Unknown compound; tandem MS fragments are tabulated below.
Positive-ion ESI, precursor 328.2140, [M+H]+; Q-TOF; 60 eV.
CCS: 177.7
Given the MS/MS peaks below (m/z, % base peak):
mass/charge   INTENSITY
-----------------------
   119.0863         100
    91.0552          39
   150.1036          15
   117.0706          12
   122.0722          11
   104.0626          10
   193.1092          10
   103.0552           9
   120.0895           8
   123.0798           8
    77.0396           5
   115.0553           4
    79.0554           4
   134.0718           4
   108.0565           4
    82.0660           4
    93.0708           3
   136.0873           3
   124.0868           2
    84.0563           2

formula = C18H25N5O
smiles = Cc1ccc(CNC(=O)N2CCC(c3nncn3C)CC2)c(C)c1
